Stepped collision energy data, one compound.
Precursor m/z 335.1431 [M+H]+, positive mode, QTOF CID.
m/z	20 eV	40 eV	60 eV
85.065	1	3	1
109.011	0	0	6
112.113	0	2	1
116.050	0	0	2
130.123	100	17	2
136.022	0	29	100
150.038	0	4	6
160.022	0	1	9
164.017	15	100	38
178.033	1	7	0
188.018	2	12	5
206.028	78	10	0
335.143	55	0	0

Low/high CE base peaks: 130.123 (C7H16NO+) / 136.022 (C7H6NS+).
1. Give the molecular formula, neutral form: C17H22N2O3S
2. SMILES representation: CCN(CC1CCCO1)C(=O)CC1Sc2ccccc2NC1=O
